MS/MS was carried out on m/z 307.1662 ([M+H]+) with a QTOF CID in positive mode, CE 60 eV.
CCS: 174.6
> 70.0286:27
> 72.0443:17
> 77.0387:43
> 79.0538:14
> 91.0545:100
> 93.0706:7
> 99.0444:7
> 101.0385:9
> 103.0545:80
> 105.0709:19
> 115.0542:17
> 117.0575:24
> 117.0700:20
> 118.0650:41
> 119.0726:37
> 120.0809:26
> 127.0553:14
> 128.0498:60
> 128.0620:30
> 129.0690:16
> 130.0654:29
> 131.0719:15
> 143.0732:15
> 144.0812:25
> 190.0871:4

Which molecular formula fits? C16H22N2O4. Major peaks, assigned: 130.0654 C9H8N+; 128.0620 C10H8+; 128.0498 C9H6N+; 119.0726 C8H9N+; 118.0650 C8H8N+; 103.0545 C8H7+; 91.0545 C7H7+; 77.0387 C6H5+. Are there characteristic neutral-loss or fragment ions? 91.0545 = benzyl/tropylium, 77.0387 = phenyl. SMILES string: O=C(NCC1COCCO1)N1CCOC(c2ccccc2)C1.
